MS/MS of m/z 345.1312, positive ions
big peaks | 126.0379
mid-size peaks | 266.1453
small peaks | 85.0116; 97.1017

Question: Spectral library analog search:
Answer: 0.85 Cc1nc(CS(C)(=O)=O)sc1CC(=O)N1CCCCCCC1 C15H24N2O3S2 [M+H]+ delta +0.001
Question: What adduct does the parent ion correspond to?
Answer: [M+H]+
Question: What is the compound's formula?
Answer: C15H24N2O3S2
Question: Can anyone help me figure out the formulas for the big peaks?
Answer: 266.1453 C14H22N2OS+; 126.0379 C6H8NS+
Question: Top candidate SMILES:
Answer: Cc1nc(CS(C)(=O)=O)sc1CC(=O)NCC1CCCCC1
Question: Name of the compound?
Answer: N-(cyclohexylmethyl)-2-[2-(methanesulfonylmethyl)-4-methyl-1,3-thiazol-5-yl]acetamide
Question: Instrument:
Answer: Bruker timsTOF Pro 2
Question: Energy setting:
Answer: 40 eV
Question: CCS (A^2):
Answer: 190.1
